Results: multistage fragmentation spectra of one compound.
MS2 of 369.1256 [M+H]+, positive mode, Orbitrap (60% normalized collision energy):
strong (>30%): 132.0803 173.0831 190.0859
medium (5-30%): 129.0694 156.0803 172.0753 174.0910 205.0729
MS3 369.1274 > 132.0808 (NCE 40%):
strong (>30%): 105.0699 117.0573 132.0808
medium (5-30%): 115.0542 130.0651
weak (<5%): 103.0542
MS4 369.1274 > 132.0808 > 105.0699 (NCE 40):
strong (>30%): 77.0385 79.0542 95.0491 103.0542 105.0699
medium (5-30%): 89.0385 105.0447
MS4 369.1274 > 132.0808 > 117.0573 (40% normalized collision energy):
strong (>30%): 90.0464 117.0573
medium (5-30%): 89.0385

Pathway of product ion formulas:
C20H21N2O3S+ -(C11H11NO3S)-> C9H10N+ -(CHN)-> C8H9+
C20H21N2O3S+ -(C11H11NO3S)-> C9H10N+ -(CH3)-> C8H7N+
Give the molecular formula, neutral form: C20H20N2O3S
Assigned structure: c1cccc2c1CCN(S(=O)(=O)c1cc(C)c3[nH]c(=O)cc(C)c3c1)C2
